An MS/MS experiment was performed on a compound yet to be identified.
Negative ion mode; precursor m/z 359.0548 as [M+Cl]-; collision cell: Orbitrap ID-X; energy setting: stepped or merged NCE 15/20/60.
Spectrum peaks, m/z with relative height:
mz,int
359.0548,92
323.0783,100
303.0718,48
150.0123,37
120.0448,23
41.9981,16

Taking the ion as [M+Cl]-, the neutral mass is 359.0548 - 34.9694 = 324.0854 Da.
Mass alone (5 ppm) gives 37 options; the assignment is C14H14F2N4OS, error -0.7 ppm, RDBE 9.
MS2 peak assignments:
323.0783 C14H13F2N4OS-, loss of hydrogen chloride (ClH)
303.0718 C14H12FN4OS-, loss of ClFH2
120.0448 C7H6NO-, loss of C7H8ClF2N3S
41.9981 CNO-, loss of C13H14ClF2N3S; cyanate
Verdict: O=C(NC1CN(c2ncnc3ccsc23)C1)C1CC(F)(F)C1 (formula C14H14F2N4OS).
